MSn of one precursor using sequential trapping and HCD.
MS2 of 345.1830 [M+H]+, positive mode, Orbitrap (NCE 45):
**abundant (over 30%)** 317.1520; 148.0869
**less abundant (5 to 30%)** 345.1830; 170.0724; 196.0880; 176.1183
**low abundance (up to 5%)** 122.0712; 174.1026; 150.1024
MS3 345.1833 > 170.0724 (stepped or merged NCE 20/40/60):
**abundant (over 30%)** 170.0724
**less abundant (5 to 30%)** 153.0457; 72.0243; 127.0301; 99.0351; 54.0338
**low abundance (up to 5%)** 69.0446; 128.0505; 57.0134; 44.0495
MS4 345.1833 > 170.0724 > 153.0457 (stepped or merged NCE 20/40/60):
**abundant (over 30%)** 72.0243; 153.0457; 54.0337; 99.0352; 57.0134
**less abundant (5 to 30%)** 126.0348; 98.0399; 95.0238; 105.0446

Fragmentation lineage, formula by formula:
C17H22FN6O+ -(C10H13N3)-> C7H9FN3O+ -(H3N)-> C7H6FN2O+
Formula	C17H21FN6O
Name	2-[4-(6-cyclobutylpyrimidin-4-yl)piperazin-1-yl]-5-fluoro-6-methyl-3,4-dihydropyrimidin-4-one
Smiles	Cc1nc(N2CCN(c3cc(C4CCC4)ncn3)CC2)[nH]c(=O)c1F
